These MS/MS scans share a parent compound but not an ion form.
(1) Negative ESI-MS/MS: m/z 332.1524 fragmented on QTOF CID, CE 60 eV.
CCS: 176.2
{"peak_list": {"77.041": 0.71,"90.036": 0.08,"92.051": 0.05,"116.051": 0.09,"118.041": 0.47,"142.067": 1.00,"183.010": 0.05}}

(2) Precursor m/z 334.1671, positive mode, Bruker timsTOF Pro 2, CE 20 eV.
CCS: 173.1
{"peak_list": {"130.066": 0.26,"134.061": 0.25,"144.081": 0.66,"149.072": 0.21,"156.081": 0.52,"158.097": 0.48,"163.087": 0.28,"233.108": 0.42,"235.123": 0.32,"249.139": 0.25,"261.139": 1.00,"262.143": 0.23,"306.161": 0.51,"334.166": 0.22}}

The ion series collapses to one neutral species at 333.1597 from 332.1524 as [M-H]-, 333.1598 from 334.1671 as [M+H]+.
Question: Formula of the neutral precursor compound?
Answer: C19H19N5O
Question: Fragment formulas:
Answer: from the [M+H]+ precursor, 158.097 C11H12N+, 156.081 C11H10N+, 144.081 C10H10N+, 130.066 C9H8N+
Question: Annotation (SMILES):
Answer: O=C(Cn1nnc2ccccc21)NCCCc1c[nH]c2ccccc12
Question: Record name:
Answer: 2-(1H-1,2,3-benzotriazol-1-yl)-N-[3-(1H-indol-3-yl)propyl]acetamide
